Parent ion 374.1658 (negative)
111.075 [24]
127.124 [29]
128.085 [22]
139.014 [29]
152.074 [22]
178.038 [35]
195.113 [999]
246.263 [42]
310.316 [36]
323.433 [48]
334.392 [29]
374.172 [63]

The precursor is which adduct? [M-H]-. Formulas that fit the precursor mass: C18H25N5O2S (+0.5 ppm), C15H26FN5O3S (-2.6 ppm), C21H27FNO2P (-8.7 ppm), C15H26F5N3S (-9.8 ppm); 73 CHNOPSFCl formulas within 10 ppm. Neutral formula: C18H25N5O2S. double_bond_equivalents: 9. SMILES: O=C(CC1CCCC1)NCCNC(=O)Nc1ccnn1Cc1cccs1. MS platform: Bruker timsTOF Pro 2. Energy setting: 20 eV. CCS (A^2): 201.8.
